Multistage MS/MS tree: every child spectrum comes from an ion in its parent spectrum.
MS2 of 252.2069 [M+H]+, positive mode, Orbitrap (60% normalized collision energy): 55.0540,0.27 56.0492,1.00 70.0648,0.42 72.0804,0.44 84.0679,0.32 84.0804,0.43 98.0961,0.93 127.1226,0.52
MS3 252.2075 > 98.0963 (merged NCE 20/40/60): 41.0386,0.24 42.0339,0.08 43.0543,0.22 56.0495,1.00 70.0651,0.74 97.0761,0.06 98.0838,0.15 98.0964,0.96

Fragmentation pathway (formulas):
C14H26N3O+ -(C8H14N2O)-> C6H12N+
- Top-ranked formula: C14H25N3O
- SMILES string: C1CN(C(=O)NC2CCCCC2)CCN1C1CC1
